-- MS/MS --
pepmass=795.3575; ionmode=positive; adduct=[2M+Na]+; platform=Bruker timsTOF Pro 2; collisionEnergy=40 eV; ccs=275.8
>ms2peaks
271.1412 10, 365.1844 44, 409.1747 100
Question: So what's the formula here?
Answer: C21H26N2O5
Question: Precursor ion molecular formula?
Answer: C42H52N4NaO10+
Question: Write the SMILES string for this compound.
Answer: COc1ccc(NC(=O)C2(C(=O)O)CC=CC2)cc1NC(=O)C1CCCCC1
